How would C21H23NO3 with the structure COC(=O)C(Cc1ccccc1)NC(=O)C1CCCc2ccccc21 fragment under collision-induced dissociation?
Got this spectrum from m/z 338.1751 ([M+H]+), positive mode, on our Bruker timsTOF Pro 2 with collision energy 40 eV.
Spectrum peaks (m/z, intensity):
91.054	10
103.054	3
116.062	2
120.081	44
121.065	2
129.070	2
131.086	100
Collision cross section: 173.5
